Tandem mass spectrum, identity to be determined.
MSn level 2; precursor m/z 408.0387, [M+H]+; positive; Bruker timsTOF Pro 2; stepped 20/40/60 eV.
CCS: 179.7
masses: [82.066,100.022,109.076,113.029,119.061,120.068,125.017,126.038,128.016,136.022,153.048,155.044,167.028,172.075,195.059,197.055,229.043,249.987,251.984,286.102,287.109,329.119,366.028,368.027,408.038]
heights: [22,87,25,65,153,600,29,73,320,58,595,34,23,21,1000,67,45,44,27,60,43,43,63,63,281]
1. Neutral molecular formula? C17H18BrN3O2S
2. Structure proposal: c1c(Br)ccc2c1N(Cc1csc(N(C(C)=O)C3CC3)n1)CCO2
